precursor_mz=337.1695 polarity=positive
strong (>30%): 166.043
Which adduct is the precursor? [M+H]+. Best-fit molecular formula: C16H24N4O2S. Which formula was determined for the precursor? C16H25N4O2S+. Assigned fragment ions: 166.043 C7H8N3S+. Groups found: secondary amine; imidazole. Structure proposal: Cc1nn2c(CNC3CCOC4(CCOCC4)C3)c(C)nc2s1. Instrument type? Orbitrap ID-X. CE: NCE 20.
